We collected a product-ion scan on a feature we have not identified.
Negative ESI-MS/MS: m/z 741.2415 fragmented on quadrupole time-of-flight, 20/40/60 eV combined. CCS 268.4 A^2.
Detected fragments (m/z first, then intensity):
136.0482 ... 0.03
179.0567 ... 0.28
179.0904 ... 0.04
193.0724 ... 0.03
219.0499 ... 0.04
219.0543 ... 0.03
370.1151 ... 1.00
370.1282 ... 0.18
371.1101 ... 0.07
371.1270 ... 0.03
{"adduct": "[2M-H]-", "formula": "C17H17N5O5", "groups": "carboxylic acid, amide, benzene ring, imidazole, pyrimidine", "smiles": "Cc1cc(NC(=O)Cn2cnc3c2c(=O)n(C)c(=O)n3C)ccc1C(=O)O"}
